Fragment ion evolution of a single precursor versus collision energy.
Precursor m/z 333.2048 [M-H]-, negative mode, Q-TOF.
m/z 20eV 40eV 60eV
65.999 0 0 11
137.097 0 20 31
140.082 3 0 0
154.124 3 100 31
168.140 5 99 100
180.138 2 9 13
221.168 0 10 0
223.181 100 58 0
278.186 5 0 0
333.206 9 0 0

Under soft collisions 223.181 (C13H23N2O-) leads; under hard collisions 168.140 (C10H18NO-) leads.
{"fragments": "223.181 C13H23N2O-; 180.138 C11H18NO-; 168.140 C10H18NO-; 154.124 C9H16NO-; 137.097 C9H13O-", "formula": "C16H26N6O2", "smiles": "O=C(CCC1CCCCC1)N1CCN(C(=O)Cn2cnnn2)CC1"}
